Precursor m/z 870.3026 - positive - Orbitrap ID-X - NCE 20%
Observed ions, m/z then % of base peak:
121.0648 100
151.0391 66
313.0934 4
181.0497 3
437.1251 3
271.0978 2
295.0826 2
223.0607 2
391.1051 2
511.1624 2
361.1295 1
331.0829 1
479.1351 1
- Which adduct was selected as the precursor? [M+NH4]+
- State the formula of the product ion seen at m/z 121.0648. C8H9O+
- Which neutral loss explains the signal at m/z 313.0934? C25H35NO13
- Formula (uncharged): C39H48O21
- Count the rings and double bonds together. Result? 16
- Functional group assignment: ester; phenol; alcohol; methoxy; glycoside; benzene ring
- Which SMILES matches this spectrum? COC(=O)C1=COC(OC2OC(CO)C(O)C(O)C2O)C(=CCOC(=O)c2ccc(OC3OC(CO)C(O)C(O)C3O)c(OC)c2)C1CC(=O)OCCc1ccc(O)cc1
